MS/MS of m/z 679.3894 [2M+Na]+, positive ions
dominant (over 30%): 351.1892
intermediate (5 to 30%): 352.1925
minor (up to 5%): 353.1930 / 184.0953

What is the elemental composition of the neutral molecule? C16H28N2O5. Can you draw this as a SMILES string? C1(OC)CCCCN(CC(=O)N2CCC(OCCO)CC2)C1=O. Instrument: Bruker timsTOF Pro 2. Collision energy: 40 eV. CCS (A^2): 245.5.
